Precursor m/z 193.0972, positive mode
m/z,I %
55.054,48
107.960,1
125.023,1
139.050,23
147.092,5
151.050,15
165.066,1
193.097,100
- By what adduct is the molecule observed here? [M+H]+
- Determine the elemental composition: C10H12N2O2
- Major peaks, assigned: 151.050 C7H7N2O2+; 147.092 C9H11N2+; 139.050 C6H7N2O2+; 55.054 C4H7+
- Losses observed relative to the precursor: CH2O2 (formic acid (or H2O + CO)) to 147.092
- Structure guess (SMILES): O=C(O)c1ccnc(NC2CCC2)c1
- MS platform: Orbitrap ID-X
- Which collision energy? NCE 20%
